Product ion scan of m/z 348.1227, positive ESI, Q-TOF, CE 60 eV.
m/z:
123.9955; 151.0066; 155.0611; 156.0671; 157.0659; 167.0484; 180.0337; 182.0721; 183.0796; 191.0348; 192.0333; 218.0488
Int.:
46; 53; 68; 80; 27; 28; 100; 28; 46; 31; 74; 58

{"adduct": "[M+H]+", "neutral_mass": "347.1149", "formula": "C16H18ClN5O2", "smiles": "CCn1cc(OC2CN(c3nc(C)c(C#N)cc3Cl)CC2O)cn1", "name": "5-chloro-6-[(3R,4R)-3-[(1-ethyl-1H-pyrazol-4-yl)oxy]-4-hydroxypyrrolidin-1-yl]-2-methylpyridine-3-carbonitrile"}
